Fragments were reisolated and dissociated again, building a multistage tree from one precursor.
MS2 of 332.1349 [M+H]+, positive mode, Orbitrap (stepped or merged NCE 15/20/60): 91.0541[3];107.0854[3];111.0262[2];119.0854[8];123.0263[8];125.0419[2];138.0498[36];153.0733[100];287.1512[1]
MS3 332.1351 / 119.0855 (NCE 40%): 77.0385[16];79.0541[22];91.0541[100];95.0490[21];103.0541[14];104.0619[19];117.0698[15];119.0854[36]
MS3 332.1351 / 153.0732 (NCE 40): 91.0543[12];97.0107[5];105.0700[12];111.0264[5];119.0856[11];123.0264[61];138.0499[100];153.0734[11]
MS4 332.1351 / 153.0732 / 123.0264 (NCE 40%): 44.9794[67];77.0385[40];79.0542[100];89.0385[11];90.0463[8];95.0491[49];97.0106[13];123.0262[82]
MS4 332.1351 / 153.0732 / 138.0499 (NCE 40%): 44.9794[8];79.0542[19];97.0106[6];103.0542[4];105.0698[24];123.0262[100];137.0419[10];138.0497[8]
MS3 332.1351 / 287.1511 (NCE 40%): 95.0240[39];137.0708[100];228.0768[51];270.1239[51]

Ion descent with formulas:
C15H26NO3S2+, minus C6H13NO3S gives C9H13S+, minus C2H6 gives C7H7S+
C15H26NO3S2+, minus C6H13NO3S gives C9H13S+, minus CH3 gives C8H10S+
Formula	C15H25NO3S2
Smiles	CC(C)(C)c1ccc(CNCC2(O)CCS(=O)(=O)CC2)s1
